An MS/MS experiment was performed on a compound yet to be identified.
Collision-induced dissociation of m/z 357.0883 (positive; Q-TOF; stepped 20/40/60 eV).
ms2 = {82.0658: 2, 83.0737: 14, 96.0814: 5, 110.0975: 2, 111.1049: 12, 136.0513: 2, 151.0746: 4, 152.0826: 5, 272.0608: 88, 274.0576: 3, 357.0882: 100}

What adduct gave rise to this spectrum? [M+H]+. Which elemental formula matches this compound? C15H18Cl2N4O2. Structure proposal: O=c1nc(C2CCCCN2CCOc2ccc(Cl)cc2Cl)[nH][nH]1. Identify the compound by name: 5-{1-[2-(2,4-dichlorophenoxy)ethyl]piperidin-2-yl}-2,3-dihydro-1H-1,2,4-triazol-3-one.
